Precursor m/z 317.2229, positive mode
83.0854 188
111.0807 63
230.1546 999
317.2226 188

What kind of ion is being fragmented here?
[M+H]+
Neutral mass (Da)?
316.2151
Based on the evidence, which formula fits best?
C19H28N2O2
Assign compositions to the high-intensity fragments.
230.1546 C15H20NO+, 111.0807 C7H11O+, 83.0854 C6H11+
Write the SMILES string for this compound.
CCC1(C(=O)NCC(c2ccccc2)N2CCOCC2)CCC1
Compound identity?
1-ethyl-N-[2-(morpholin-4-yl)-2-phenylethyl]cyclobutane-1-carboxamide
Instrument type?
Bruker timsTOF Pro 2
Which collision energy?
20 eV
Collision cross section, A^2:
178.4
